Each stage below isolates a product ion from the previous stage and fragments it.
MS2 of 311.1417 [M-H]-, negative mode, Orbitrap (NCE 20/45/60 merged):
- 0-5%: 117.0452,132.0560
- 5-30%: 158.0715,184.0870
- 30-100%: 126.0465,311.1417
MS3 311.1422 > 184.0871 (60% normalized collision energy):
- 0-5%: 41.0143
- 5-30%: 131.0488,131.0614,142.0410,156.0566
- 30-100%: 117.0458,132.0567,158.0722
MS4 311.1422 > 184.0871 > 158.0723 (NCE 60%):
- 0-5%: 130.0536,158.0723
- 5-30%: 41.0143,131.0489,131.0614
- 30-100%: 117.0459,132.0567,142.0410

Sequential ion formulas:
C16H16FN6- -(C5H6FN3)-> C11H10N3- -(C2H2)-> C9H8N3-
What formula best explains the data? C16H17FN6. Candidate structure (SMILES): Cc1ncnc(N2CCN(c3nc4ccccc4[nH]3)CC2)c1F.
